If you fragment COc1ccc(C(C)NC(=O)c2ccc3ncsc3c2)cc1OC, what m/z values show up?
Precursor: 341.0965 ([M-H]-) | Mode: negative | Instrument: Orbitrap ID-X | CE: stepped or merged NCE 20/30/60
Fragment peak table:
41.9981/21
123.0449/26
134.0067/854
149.0477/59
164.0715/45
206.0820/44
268.0311/28
296.0261/122
311.0497/233
341.0967/999
